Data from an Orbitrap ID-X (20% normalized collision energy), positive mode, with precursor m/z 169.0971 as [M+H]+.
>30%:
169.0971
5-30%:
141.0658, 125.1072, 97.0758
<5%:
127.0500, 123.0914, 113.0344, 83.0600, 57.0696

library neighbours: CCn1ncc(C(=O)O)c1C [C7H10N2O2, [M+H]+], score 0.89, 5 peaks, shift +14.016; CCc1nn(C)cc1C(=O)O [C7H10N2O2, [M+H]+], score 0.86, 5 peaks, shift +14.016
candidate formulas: C8H12N2O2 (-0.3 ppm)
formula: C8H12N2O2
precursor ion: C8H13N2O2+
fragments: 141.0658 C6H9N2O2+, 125.1072 C7H13N2+, 97.0758 C5H9N2+
smiles: CCn1nc(C)c(C(=O)O)c1C
